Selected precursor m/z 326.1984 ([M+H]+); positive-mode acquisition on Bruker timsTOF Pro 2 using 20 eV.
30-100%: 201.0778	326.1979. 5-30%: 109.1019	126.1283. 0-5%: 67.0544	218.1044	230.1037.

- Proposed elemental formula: C18H23N5O
- Structural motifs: urea; benzene ring
- Canonical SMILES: O=C(NCc1cccc(-n2cncn2)c1)NCC(C1CC1)C1CC1
